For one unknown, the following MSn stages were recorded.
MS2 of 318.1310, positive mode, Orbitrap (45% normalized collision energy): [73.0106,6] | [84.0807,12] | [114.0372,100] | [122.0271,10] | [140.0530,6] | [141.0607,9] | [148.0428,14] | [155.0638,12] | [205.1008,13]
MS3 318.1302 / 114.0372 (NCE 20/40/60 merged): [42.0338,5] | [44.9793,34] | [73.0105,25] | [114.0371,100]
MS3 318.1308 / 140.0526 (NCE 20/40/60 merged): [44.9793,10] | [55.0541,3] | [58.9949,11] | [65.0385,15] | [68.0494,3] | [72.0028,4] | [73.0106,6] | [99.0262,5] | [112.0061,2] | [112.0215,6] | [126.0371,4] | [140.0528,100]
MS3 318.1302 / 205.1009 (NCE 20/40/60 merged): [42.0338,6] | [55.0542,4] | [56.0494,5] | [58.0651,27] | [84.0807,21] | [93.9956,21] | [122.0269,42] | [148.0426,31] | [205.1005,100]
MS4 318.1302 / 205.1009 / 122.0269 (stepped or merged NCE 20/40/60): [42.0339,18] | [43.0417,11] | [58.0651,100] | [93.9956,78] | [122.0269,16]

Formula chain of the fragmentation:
C13H24N3O2S2+, minus C8H16N2O2S gives C5H8NS+
C13H24N3O2S2+, minus C6H14N2O2S gives C7H10NS+
C13H24N3O2S2+, minus C5H7NS gives C8H17N2O2S+, minus C5H9N gives C3H8NO2S+
ADDUCT	[M+H]+
FORMULA	C13H23N3O2S2
NAME	N-[1-(2,4-dimethyl-1,3-thiazol-5-yl)ethyl]-N-methylpiperidine-1-sulfonamide
SMILES	Cc1nc(C)c(C(C)N(C)S(=O)(=O)N2CCCCC2)s1
